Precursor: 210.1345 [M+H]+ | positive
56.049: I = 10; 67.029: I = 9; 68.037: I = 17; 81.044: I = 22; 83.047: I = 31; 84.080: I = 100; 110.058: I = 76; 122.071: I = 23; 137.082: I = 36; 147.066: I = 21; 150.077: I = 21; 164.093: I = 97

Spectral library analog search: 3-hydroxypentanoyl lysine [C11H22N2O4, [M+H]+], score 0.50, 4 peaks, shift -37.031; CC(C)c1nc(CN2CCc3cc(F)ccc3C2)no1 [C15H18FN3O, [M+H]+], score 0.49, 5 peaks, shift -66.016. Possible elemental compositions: C9H15N5O (-2.1 ppm), C8H19NO5 (+4.3 ppm). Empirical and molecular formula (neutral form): C9H15N5O. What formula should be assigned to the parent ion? C9H16N5O+. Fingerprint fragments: 84.080 = tetrahydropyridinium (piperidine type). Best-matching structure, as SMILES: C1CCCCN1c1cc(N)n(O)c(=N)n1. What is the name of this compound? minoxidil. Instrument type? Orbitrap ID-X. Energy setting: 60% (normalized).
